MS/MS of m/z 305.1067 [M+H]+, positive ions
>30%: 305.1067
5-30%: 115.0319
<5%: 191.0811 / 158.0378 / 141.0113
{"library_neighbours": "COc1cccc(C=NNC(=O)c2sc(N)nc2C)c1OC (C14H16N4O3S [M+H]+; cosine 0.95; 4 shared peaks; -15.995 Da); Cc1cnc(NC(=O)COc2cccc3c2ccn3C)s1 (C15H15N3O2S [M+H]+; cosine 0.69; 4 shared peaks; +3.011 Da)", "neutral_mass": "304.0994", "formula": "C14H16N4O2S", "fragments": "115.0319 C4H7N2S+", "smiles": "CCOc1ccccc1C=NNC(=O)c1sc(N)nc1C", "instrument": "Orbitrap ID-X", "collision_energy": "NCE 15%"}
